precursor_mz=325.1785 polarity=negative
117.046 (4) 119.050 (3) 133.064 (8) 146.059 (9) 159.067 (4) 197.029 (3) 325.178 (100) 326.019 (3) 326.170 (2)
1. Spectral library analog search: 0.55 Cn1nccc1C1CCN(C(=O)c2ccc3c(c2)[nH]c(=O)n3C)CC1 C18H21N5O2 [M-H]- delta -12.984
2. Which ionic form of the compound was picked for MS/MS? [M-H]-
3. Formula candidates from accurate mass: C17H22N6O (+0.8 ppm), C16H26N2O5 (+4.9 ppm), C11H27ClN6O3 (+7.5 ppm); 32 CHNOPSFCl formulas within 10 ppm
4. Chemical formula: C17H22N6O
5. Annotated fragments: 159.067 C8H7N4-; 117.046 C7H5N2-
6. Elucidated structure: c1(C2CC2)n[nH]c(NCC2CCOC2c2cnn(CC)c2)c1C#N
7. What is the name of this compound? 3-cyclopropyl-5-({[(2S,3R)-2-(1-ethyl-1H-pyrazol-4-yl)oxolan-3-yl]methyl}amino)-1H-pyrazole-4-carbonitrile
8. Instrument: Bruker timsTOF Pro 2
9. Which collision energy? stepped 20/40/60 eV
10. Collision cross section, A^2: 188.3
